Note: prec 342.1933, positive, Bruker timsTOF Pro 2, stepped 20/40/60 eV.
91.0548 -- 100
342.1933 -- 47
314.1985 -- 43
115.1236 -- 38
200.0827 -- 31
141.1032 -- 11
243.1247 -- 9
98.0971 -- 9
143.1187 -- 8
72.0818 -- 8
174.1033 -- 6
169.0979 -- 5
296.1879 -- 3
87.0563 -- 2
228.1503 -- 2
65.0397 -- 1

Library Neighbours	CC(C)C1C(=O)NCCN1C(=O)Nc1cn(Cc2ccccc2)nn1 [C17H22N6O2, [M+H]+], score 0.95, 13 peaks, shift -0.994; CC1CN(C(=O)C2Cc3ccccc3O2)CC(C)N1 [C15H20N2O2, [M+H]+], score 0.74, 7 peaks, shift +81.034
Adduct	[M+H]+
Candidate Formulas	C10H25ClFN9O (+1.6 ppm), C18H23N5O2 (+2.5 ppm), C14H28FNO7 (+3.1 ppm), C15H33ClNO3P (-7.7 ppm); 32 CHNOPSFCl formulas within 10 ppm
Formula	C18H23N5O2
Neutral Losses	CO (carbon monoxide) to 314.1985
Smiles	CC(C)C1C(=O)NCCN1C(=O)Nc1ccn(Cc2ccccc2)n1
Name	N-(1-benzyl-1H-pyrazol-3-yl)-3-oxo-2-(propan-2-yl)piperazine-1-carboxamide
